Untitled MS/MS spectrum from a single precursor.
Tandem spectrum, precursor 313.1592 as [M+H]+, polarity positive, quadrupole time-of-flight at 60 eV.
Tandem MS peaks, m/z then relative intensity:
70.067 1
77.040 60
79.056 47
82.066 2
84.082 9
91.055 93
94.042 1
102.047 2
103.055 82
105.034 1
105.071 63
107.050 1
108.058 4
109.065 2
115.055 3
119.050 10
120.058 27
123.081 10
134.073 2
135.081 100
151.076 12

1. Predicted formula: C15H24N2O3S
2. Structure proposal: CNC1CCCN(S(=O)(=O)c2c(C)cc(OC)cc2C)C1
3. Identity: 1-(4-methoxy-2,6-dimethylbenzenesulfonyl)-N-methylpiperidin-3-amine
